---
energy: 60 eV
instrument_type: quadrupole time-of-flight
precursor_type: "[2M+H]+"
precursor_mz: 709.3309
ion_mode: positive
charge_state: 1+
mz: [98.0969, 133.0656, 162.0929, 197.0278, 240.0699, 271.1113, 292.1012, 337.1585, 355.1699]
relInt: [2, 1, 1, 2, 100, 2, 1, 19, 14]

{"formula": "C17H26N2O4S", "fragments": "240.0699 C11H14NO3S+", "groups": "amide; alcohol; sulfonamide; benzene ring", "smiles": "N(C)(C(=O)c1cc(C)c(C)c(S(=O)(=O)N(C)C)c1)C1CCCC1O", "name": "3-(dimethylsulfamoyl)-N-[(1R,2R)-2-hydroxycyclopentyl]-N,4,5-trimethylbenzamide"}
